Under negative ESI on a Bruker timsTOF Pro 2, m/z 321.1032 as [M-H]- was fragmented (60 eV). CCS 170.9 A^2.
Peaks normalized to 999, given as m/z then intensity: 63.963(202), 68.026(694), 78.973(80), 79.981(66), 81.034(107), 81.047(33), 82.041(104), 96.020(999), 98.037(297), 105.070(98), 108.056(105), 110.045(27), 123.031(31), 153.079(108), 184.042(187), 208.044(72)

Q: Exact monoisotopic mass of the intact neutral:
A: 322.1100
Q: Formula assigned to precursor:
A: C14H17N4O3S-
Q: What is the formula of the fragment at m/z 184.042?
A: C8H10NO2S-
Q: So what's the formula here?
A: C14H18N4O3S
Q: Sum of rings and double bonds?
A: 8
Q: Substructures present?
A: sulfonamide, benzene ring
Q: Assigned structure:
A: Cc1ccc(S(=O)(=O)NC2CCOC2c2ncn[nH]2)c(C)c1
